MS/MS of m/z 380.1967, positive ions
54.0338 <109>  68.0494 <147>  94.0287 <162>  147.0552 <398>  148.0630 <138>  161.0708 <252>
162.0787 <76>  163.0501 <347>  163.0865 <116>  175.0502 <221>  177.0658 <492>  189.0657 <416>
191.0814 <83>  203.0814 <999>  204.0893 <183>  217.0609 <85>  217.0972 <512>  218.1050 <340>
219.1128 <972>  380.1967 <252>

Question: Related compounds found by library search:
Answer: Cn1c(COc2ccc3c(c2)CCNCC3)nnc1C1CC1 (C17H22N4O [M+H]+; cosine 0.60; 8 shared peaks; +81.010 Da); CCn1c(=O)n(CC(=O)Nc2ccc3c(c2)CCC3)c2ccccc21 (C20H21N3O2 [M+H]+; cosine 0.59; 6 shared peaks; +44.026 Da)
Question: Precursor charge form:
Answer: [M+H]+
Question: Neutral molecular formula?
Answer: C22H25N3O3
Question: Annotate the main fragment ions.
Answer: 219.1128 C12H15N2O2+; 217.0972 C12H13N2O2+; 203.0814 C11H11N2O2+; 189.0657 C10H9N2O2+; 177.0658 C9H9N2O2+
Question: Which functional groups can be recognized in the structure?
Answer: amide; benzene ring; imidazole
Question: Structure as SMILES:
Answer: n1(CC(=O)Nc2ccc(CC)cc2)c(C(C)C)nc2cc3c(cc21)OCCO3
Question: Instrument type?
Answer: Orbitrap ID-X, MSn scans merged into one pseudo-MS2
Question: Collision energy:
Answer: merged NCE 20/40/60
